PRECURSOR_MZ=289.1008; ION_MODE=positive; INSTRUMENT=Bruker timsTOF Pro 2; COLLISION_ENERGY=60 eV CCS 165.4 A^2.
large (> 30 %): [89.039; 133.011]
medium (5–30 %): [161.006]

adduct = [M+H]+
neutral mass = 288.0932
precursor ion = C15H17N2O2S+
fragments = 161.006 C9H5OS+; 133.011 C8H5S+
formula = C15H16N2O2S
smiles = NC(=O)C1CCN(C(=O)c2ccc3sccc3c2)CC1
name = 1-(1-benzothiophene-5-carbonyl)piperidine-4-carboxamide
